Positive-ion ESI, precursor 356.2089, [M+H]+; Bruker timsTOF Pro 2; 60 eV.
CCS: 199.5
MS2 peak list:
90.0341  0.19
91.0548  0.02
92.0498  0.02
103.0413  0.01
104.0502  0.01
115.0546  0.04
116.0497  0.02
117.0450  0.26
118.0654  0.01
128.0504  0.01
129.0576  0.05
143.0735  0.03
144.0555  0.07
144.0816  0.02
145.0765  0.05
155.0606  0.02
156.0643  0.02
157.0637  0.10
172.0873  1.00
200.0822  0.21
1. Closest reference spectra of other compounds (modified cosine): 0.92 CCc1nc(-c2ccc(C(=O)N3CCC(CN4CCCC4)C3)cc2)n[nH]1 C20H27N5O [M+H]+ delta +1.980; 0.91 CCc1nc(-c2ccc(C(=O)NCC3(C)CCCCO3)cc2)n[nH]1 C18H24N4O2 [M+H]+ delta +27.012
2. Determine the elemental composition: C19H25N5O2
3. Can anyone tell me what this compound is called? 1-{4-[4-(5-ethyl-1H-1,2,4-triazol-3-yl)benzoyl]piperazin-1-yl}-2-methylpropan-1-one
4. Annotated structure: N1(C(=O)C(C)C)CCN(C(=O)c2ccc(-c3n[nH]c(CC)n3)cc2)CC1
